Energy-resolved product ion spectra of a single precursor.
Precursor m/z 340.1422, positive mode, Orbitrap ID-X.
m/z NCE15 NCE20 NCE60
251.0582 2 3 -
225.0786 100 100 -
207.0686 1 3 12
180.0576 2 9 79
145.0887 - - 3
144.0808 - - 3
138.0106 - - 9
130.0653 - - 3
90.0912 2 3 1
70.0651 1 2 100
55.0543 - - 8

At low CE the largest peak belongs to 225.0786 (C11H14ClN2O+); by high CE, 70.0651 (C4H8N+) is largest.
Which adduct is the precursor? [M+H]+
Best-fit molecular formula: C16H22ClN3O3
Structure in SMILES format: CCC(CO)NC(=O)NC1CCCN(c2ccccc2Cl)C1=O
Name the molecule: 1-[1-(2-chlorophenyl)-2-oxopiperidin-3-yl]-3-[(2R)-1-hydroxybutan-2-yl]urea
